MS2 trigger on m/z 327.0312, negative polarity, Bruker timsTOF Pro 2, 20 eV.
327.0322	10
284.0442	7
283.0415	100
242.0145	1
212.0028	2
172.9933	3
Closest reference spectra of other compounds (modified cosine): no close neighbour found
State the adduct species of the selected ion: [M-H]-
Neutral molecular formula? C14H14Cl2N2O3
Can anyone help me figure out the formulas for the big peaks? 283.0415 C13H13Cl2N2O-, 172.9933 C8H7Cl2-
Notes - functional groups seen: carboxylic acid; tertiary amine; benzene ring; aryl chloride
Putative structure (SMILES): CC(c1ccc(Cl)c(Cl)c1)N(C)Cc1nc(C(=O)O)co1
